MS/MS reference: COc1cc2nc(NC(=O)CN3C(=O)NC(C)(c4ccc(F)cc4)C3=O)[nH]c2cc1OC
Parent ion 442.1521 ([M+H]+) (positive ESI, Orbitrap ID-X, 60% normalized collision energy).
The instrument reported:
109.0444  0.554
150.0702  0.294
163.0736  0.167
164.0502  0.236
178.0608  0.736
179.0686  0.444
194.0921  1.000
220.0713  0.172
